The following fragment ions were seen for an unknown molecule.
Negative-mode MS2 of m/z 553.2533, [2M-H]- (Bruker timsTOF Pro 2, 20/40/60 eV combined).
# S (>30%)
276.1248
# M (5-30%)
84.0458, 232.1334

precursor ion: C30H37N2O8-
formula: C15H19NO4
rdbe: 7
groups: carboxylic acid; amide; methoxy; benzene ring
smiles: COc1cc(CCNC(=O)C2(C(=O)O)CC2)ccc1C
